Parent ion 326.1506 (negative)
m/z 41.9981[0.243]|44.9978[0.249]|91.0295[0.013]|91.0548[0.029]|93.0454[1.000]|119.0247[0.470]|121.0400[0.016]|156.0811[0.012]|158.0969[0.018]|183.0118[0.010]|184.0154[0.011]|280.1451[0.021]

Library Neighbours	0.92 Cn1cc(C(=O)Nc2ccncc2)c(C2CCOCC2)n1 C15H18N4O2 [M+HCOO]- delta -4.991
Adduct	[M+HCOO]-
Formula	C17H19N3O
Fragments	119.0247 C6H3N2O-, 93.0454 C5H5N2-, 41.9981 CNO-
Diagnostic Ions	41.9981 = cyanate
Groups	urea; benzene ring; pyridine; pyrrolidine
Smiles	O=C(Nc1ccncc1)N1CCC(Cc2ccccc2)C1
Instrument	Orbitrap ID-X
Collision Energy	NCE 60
